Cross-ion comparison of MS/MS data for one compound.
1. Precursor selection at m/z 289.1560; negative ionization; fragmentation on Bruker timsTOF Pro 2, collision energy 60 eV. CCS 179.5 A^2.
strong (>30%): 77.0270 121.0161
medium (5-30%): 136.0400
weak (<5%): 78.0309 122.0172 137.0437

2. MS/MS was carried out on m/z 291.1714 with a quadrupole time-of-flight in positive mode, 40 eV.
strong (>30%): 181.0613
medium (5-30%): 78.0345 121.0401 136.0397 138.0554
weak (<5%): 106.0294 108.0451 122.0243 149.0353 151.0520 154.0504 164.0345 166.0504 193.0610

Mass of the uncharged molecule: 290.1633 from 289.1560 as [M-H]-, 290.1641 from 291.1714 as [M+H]+.
What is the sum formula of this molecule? C16H22N2O3. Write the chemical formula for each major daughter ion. from the [M+H]+ precursor, 181.0613 C8H9N2O3+; 138.0554 C7H8NO2+; 136.0397 C7H6NO2+; 121.0401 C6H5N2O+; 78.0345 C5H4N+. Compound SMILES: COC(=O)c1cncc(C(=O)NCC2C(C)(C)C2(C)C)c1. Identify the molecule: methyl 5-{[(2,2,3,3-tetramethylcyclopropyl)methyl]carbamoyl}pyridine-3-carboxylate.
